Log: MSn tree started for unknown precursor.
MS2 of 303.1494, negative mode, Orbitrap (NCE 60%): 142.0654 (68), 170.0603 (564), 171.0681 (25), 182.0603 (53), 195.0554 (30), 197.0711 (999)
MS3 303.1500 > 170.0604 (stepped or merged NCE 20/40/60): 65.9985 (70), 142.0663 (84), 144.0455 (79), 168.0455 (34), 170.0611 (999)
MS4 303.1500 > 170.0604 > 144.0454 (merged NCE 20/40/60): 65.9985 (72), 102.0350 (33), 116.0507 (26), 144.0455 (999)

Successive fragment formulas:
C20H19N2O- -(C9H11N)-> C11H8NO- -(C2H2)-> C9H6NO-
Q: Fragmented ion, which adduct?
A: [M-H]-
Q: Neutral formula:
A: C20H20N2O
Q: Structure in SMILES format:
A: Cc1ccc(CN2CCc3[nH]c4ccccc4c(=O)c3C2)cc1
